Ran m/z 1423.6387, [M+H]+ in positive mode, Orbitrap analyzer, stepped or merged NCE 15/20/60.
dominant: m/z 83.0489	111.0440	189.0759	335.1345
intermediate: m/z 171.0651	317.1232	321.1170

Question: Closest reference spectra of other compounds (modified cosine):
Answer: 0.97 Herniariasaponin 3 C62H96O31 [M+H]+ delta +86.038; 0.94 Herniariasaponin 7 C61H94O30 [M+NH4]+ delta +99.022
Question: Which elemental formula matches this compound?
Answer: C66H102O33
Question: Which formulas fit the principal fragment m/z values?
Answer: 189.0759 C8H13O5+; 171.0651 C8H11O4+; 83.0489 C5H7O+
Question: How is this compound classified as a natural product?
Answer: Terpenoids > Triterpenoids > Oleanane triterpenoids
Question: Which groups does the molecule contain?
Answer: carboxylic acid, ester, aldehyde, alcohol, glycoside
Question: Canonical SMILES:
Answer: C1CC2(C(=O)OC3OC(C)C(OC(C)=O)C(OC4OC(CO)C(O)C4O)C3OC3OC(C)C(OC4OCC(O)C(O)C4O)C(O)C3O)C(O)CC3(C)C(=CCC4C5(C)CCC(OC6OC(C(=O)O)C(O)C(O)C6OC6OC(CO)C(O)C(O)C6O)C(C)(C=O)C5CCC43C)C2CC1(C)C
Question: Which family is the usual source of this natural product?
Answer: Caryophyllaceae
